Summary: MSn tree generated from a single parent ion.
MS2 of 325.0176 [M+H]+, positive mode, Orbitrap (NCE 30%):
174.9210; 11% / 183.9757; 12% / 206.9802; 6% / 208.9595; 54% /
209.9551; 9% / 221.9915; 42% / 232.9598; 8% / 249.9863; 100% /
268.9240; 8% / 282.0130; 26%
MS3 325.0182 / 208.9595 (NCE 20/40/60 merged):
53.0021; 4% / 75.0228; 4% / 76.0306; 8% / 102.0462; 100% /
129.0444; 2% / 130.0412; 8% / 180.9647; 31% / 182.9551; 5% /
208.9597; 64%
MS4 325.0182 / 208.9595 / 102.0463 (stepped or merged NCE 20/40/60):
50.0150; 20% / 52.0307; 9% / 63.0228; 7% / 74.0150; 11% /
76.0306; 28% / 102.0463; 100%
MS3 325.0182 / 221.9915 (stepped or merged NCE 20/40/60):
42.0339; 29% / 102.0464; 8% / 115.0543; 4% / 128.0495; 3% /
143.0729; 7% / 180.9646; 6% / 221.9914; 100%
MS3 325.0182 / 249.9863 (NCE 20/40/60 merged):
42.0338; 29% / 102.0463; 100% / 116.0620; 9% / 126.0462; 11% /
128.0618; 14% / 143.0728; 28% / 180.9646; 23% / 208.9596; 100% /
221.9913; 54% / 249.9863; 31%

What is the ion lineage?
C13H14BrN2O3+, minus C3H5NO3 gives C10H9BrN+
C13H14BrN2O3+, minus C2H5NO2 gives C11H9BrNO+
{"formula": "C13H13BrN2O3", "smiles": "COC(=O)C1=C(C)NC(=O)NC1c1ccc(Br)cc1"}
